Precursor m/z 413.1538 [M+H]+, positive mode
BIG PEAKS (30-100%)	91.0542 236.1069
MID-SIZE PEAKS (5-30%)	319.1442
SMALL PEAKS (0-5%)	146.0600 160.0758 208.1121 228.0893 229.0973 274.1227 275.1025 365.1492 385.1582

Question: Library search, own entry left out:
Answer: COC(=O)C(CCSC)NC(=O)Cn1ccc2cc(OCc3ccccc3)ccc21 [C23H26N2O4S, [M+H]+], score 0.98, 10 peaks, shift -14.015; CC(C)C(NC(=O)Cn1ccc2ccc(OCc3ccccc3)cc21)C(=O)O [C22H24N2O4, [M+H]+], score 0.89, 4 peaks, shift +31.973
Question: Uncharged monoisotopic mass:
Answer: 412.1457
Question: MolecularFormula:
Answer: C22H24N2O4S
Question: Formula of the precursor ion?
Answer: C22H25N2O4S+
Question: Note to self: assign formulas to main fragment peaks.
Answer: 319.1442 C20H19N2O2+; 275.1025 C14H15N2O4+; 236.1069 C16H14NO+; 146.0600 C9H8NO+; 91.0542 C7H7+
Question: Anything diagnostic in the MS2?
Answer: 91.0542 = benzyl/tropylium
Question: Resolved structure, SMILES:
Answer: C(Oc1ccc2c(ccn2CC(=O)NC(CCSC)C(=O)O)c1)c1ccccc1
Question: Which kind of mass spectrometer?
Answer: Orbitrap ID-X
Question: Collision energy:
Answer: NCE 30%
